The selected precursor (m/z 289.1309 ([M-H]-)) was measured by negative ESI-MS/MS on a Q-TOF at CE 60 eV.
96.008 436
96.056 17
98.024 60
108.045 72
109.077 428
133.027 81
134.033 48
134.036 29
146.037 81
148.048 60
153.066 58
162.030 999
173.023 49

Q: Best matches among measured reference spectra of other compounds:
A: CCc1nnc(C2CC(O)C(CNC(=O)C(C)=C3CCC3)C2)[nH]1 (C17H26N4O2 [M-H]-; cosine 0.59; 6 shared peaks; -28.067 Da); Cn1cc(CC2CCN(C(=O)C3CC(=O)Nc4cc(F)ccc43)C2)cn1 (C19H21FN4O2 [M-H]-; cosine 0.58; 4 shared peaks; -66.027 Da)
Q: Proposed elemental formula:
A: C14H18N4O3
Q: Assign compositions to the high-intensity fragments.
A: 146.037 C7H4N3O-; 109.077 C6H9N2-; 96.008 C4H2NO2-
Q: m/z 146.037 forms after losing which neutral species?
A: C7H13NO2
Q: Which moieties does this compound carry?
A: amide, imide, pyrazole
Q: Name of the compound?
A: N-cyclopropyl-N-(2,5-dioxopyrrolidin-3-yl)-1-propyl-1H-pyrazole-4-carboxamide
Q: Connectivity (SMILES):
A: CCCn1cc(C(=O)N(C2CC2)C2CC(=O)NC2=O)cn1
